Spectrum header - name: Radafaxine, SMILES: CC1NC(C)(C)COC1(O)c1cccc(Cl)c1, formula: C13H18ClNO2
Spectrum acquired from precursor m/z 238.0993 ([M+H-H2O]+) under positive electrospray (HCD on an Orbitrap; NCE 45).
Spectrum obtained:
55.054;22 [C4H7+] | 56.049;10 [C3H6N+] | 71.073;16 [C4H9N+] |
72.080;14 [C4H10N+] | 103.054;21 [C8H7+] | 105.033;20 [C7H5O+] |
130.065;8 [C9H8N+] | 131.073;72 [C9H9N+] | 132.081;24 [C9H10N+] |
139.031;100 [C8H8Cl+] | 150.023;7 [C9H7Cl+] | 166.042;33 [C9H9ClN+] |
167.050;48 | 184.052;5 [C9H11ClNO+] | 238.099;7 [C13H17ClNO+]
